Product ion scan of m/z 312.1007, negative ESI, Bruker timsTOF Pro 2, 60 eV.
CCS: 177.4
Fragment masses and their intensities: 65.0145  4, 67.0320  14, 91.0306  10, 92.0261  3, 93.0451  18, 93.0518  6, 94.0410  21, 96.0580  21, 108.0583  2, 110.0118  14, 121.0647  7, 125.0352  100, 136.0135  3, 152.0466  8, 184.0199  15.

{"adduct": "[M-H]-", "formula": "C13H19N3O4S", "smiles": "C=CCCCS(=O)(=O)Nc1nc2n(c1C(=O)OC)CCC2", "name": "methyl 2-(pent-4-ene-1-sulfonamido)-5H,6H,7H-pyrrolo[1,2-a]imidazole-3-carboxylate"}
